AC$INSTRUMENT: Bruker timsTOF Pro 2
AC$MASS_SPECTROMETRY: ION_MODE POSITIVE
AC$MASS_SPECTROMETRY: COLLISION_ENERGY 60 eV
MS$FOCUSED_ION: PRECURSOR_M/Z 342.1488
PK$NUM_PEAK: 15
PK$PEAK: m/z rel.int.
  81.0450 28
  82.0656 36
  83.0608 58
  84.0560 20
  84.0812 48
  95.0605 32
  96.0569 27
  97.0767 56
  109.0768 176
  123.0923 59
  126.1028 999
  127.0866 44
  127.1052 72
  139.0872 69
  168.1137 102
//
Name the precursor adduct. [M+H]+. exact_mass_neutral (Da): 341.1409. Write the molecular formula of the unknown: C15H23N3O4S. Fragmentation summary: 168.1137 C8H14N3O+; 126.1028 C6H12N3+; 109.0768 C6H9N2+. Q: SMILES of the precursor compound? Cc1nc(C2CCCN(C(=O)CS(=O)(=O)C3CCCC3)C2)no1.
